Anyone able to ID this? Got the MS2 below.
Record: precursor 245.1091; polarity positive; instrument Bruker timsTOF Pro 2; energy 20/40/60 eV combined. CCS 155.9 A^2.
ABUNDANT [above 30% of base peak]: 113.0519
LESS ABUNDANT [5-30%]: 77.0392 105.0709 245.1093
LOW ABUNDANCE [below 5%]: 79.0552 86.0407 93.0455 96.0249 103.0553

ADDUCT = [M+H]+
FORMULA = C14H13FN2O
SMILES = CC(C(=O)Nc1ccncc1F)c1ccccc1
